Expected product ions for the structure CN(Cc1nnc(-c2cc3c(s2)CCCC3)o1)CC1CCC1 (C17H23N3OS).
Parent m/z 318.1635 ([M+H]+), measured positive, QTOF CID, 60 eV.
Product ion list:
{"mz": [69.070, 112.113, 137.043, 165.038], "RelativeIntensity": [81, 999, 35, 379], "assignment": ["C5H9+", "C7H14N+", "C8H9S+", ""]}
